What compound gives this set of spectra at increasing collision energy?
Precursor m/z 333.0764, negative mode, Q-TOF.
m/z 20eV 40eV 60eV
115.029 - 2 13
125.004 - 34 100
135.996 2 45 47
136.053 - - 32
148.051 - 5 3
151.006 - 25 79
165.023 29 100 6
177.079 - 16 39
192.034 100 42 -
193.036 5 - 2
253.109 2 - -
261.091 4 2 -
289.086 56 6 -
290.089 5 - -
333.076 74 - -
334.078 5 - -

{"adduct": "[M-H]-", "fragments": "289.086 C14H14ClN4O-; 192.034 C9H7ClN3-; 177.079 C8H9N4O-", "formula": "C15H15ClN4O3", "smiles": "Clc1cccc(-n2nc(C)c(C(=O)N3CCCC3C(=O)O)n2)c1", "name": "(2S)-1-[2-(3-chlorophenyl)-5-methyl-2H-1,2,3-triazole-4-carbonyl]pyrrolidine-2-carboxylic acid"}
